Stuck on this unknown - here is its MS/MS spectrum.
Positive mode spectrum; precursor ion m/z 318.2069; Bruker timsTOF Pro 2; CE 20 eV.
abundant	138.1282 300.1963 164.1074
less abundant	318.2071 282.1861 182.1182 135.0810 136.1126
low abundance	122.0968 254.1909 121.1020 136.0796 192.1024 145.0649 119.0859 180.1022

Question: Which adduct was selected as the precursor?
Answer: [M+H]+
Question: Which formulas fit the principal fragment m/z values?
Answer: 300.1963 C19H26NO2+; 164.1074 C10H14NO+; 138.1282 C9H16N+
Question: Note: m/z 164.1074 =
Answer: C10H14NO+
Question: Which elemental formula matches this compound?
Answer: C19H27NO3
Question: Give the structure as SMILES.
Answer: CC(O)(Cc1ccccc1)C(=O)N1CCC2(O)CCCCC2C1
